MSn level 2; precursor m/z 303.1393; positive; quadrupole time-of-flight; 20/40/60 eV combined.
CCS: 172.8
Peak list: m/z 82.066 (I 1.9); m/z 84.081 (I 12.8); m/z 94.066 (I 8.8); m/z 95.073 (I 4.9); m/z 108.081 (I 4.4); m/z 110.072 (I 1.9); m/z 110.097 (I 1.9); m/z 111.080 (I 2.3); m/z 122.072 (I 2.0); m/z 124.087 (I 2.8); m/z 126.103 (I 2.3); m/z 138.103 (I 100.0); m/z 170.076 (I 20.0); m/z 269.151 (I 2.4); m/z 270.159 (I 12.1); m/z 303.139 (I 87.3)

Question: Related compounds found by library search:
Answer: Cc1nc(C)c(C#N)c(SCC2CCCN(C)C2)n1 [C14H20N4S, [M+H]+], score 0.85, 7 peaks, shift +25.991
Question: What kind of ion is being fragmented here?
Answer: [M+H]+
Question: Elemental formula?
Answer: C14H18N6S
Question: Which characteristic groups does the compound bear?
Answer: nitrile; thioether
Question: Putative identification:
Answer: 5,6-dimethyl-3-({[4-methyl-5-(propan-2-yl)-4H-1,2,4-triazol-3-yl]methyl}sulfanyl)pyridazine-4-carbonitrile
Question: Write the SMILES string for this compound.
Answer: Cc1nnc(SCc2nnc(C(C)C)n2C)c(C#N)c1C
